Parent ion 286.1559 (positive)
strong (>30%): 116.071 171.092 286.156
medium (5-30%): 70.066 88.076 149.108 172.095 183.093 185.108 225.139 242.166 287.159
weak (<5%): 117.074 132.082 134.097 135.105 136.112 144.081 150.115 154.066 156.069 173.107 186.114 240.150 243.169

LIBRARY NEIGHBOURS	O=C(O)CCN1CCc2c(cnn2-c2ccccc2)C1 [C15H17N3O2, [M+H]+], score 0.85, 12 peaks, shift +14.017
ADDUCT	[M+H]+
FORMULA	C16H19N3O2
SMILES	CCC(C(=O)O)N1CCc2c(cnn2-c2ccccc2)C1
INSTRUMENT	Bruker timsTOF Pro 2
COLLISION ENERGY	20 eV
CCS	171.1
